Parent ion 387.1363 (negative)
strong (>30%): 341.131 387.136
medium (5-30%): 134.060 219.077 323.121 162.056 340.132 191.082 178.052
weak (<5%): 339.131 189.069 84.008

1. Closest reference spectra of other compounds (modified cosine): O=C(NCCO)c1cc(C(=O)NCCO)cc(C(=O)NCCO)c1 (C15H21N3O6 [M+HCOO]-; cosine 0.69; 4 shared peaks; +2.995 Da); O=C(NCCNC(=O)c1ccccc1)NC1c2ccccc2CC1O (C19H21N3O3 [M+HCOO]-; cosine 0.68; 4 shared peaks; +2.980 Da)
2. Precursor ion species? [M+HCOO]-
3. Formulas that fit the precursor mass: C19H19FN2O3 (+0.4 ppm), C21H23ClO2 (-1.6 ppm), C12H22N8S2 (-8.1 ppm), C16H23FN2O3S (-9.5 ppm); 64 CHNOPSFCl formulas within 10 ppm
4. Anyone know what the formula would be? C19H19FN2O3
5. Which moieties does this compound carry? amide, alcohol, benzene ring, pyrrolidine, aryl fluoride
6. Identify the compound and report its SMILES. c1ccc(C(=O)NC)cc1C(=O)N1CC(O)CC1c1ccc(F)cc1
7. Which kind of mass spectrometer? Bruker timsTOF Pro 2
8. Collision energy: 20/40/60 eV combined
9. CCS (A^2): 187.7
